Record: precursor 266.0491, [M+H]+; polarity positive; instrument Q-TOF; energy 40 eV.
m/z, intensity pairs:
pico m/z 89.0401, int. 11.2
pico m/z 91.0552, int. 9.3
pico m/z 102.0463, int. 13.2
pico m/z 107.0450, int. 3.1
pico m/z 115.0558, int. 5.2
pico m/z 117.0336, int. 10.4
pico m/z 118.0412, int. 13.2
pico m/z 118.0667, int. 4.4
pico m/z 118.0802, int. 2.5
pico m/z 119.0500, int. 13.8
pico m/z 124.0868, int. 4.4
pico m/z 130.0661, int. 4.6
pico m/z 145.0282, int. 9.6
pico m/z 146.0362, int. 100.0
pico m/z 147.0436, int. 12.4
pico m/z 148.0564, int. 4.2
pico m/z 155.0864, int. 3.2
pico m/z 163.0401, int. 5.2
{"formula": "C12H11NO4S", "smiles": "C=CCNS(=O)(=O)c1ccc2oc(=O)ccc2c1", "name": "2-oxo-N-(prop-2-en-1-yl)-2H-chromene-6-sulfonamide"}
